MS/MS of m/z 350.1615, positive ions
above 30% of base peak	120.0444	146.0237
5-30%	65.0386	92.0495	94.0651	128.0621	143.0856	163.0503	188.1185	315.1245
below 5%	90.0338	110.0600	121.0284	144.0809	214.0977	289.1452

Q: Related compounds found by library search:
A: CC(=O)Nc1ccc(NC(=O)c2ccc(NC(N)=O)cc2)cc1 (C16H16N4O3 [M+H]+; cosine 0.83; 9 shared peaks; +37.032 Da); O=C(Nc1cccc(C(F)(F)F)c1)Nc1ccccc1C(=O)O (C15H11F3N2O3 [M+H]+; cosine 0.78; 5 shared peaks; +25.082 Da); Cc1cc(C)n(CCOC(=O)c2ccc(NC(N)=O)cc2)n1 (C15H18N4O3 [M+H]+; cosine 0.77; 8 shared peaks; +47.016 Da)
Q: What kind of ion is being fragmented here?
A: [M+H]+
Q: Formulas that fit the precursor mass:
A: C13H24ClF4N3O (-0.5 ppm), C10H21FN9O2P (+0.7 ppm), C19H19N5O2 (+1.0 ppm), C15H28Cl2F3N (-2.5 ppm); 29 CHNOPSFCl formulas within 5 ppm
Q: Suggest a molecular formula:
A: C19H19N5O2
Q: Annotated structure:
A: c1cc(NC(N)=O)ccc1C(=O)Nc1cc(-c2cc(C)cc(C)c2)[nH]n1
Q: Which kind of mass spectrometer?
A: Orbitrap ID-X
Q: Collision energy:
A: 60% (normalized)
